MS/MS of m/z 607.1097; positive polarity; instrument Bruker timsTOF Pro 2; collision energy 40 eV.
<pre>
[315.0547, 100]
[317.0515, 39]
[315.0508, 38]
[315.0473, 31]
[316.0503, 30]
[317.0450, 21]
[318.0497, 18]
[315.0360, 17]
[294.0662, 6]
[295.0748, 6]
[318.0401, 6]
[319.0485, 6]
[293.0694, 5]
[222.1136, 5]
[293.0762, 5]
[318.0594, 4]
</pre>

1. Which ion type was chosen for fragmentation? [2M+Na]+
2. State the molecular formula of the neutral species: C14H13ClN2O3
